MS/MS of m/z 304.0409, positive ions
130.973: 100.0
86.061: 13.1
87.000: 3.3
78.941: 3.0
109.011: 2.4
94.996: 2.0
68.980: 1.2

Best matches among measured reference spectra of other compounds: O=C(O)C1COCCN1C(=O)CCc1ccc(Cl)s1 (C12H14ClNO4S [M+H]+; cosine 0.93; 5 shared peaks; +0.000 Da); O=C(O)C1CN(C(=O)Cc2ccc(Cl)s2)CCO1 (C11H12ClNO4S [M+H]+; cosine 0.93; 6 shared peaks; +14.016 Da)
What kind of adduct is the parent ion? [M+H]+
Which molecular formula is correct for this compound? C12H14ClNO4S
How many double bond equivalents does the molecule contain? 6
Functional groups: carboxylic acid; amide; morpholine; thiophene; aryl chloride
Structure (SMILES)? O=C(O)C1CN(C(=O)CCc2ccc(Cl)s2)CCO1
Instrument: Bruker timsTOF Pro 2
CE: 60 eV
Collision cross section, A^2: 159.7
